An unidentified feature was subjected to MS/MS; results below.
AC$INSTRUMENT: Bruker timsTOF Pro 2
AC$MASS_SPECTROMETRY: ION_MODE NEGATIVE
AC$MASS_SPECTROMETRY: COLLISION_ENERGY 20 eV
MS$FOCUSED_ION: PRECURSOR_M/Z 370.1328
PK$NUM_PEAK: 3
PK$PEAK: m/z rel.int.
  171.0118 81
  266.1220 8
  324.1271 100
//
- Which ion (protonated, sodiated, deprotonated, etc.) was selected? [M+HCOO]-
- Mass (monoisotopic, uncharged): 325.1348
- Which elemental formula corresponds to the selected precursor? C17H24NO6S-
- Major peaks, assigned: 324.1271 C16H22NO4S-, 266.1220 C14H20NO2S-, 171.0118 C7H7O3S-
- Can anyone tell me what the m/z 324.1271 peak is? C16H22NO4S-
- What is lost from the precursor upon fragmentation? CH2O2 (formic acid from the adduct) to 324.1271
- Neutral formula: C16H23NO4S
- IHD? 6
- Structural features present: amide; sulfone; benzene ring
- Putative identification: N-cycloheptyl-2-(4-methanesulfonylphenoxy)acetamide
- Structure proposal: O(CC(=O)NC1CCCCCC1)c1ccc(S(C)(=O)=O)cc1
